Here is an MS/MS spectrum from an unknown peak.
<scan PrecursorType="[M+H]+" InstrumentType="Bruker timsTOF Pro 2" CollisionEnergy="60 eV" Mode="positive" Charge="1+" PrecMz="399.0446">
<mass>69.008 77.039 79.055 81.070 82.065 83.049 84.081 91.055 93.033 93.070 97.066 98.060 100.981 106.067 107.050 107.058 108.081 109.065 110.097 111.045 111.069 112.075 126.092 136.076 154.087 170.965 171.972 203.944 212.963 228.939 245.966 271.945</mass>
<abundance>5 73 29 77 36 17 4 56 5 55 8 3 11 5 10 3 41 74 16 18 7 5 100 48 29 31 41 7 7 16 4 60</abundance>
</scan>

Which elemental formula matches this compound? C16H16Cl2N4O2S
Which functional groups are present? alcohol; urea; benzene ring; pyrrolidine; aryl chloride
Q: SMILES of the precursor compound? Clc1cc(Cl)cc(-c2nnc(NC(=O)N3CCC4CCC(O)C43)s2)c1
